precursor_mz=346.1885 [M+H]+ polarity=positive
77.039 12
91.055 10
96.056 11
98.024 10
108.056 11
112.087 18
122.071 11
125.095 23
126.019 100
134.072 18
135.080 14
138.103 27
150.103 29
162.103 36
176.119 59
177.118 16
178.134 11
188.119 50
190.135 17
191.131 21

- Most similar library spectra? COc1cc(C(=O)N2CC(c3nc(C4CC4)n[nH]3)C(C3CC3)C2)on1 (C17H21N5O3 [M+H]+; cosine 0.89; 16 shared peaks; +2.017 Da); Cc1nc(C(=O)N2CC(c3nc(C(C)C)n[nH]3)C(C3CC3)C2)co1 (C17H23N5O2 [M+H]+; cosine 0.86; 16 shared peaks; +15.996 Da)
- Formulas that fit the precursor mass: C12H26F3N5OS (+0.6 ppm), C16H28ClN3O3 (-2.0 ppm), C17H23N5O3 (+3.3 ppm), C14H25ClFN7 (-9.2 ppm), C16H28ClF4N (-9.9 ppm); 37 CHNOPSFCl formulas within 10 ppm
- Top-ranked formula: C17H23N5O3
- Report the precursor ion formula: C17H24N5O3+
- Fragment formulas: 188.119 C11H14N3+, 176.119 C10H14N3+, 126.019 C5H4NO3+
- Translate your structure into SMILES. COc1cc(C(=O)N2CC(c3nc(C(C)C)n[nH]3)C(C3CC3)C2)on1
- Instrument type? Bruker timsTOF Pro 2
- Which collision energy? 60 eV
- Collision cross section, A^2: 183.8
